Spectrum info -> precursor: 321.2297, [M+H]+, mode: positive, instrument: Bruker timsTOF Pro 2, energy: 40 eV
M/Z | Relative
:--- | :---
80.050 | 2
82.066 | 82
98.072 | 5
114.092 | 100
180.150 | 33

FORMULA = C17H28N4O2
SMILES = COC1CC(C(=O)Nc2cc(C3CCCCC3)nn2C)N(C)C1
